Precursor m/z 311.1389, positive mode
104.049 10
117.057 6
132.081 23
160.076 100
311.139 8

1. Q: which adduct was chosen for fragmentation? [M+H]+
2. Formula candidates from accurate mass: C10H19F5N2O3 (+0.1 ppm), C16H20F2N2S (+0.3 ppm), C18H18N2O3 (-0.4 ppm), C15H22ClF3O (+1.6 ppm), C10H22N4O5S (+1.7 ppm); 20 CHNOPSFCl formulas within 5 ppm
3. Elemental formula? C18H18N2O3
4. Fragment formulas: 160.076 C10H10NO+; 132.081 C9H10N+; 117.057 C8H7N+; 104.049 C7H6N+
5. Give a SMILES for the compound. c1cccc(N2CC(NC(=O)COc3ccccc3)CC2=O)c1
6. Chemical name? N-(5-oxo-1-phenylpyrrolidin-3-yl)-2-phenoxyacetamide
7. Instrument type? Orbitrap ID-X
8. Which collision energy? stepped or merged NCE 20/30/60
